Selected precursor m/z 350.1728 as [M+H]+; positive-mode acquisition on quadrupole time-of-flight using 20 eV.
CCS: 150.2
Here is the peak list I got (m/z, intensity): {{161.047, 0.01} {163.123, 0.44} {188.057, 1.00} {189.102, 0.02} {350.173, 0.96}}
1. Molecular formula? C18H19N7O
2. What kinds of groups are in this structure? urea; pyridine; piperidine
3. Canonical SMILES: O=C(Nc1ccc(-n2nccn2)nc1)N1CCC(c2cccnc2)CC1
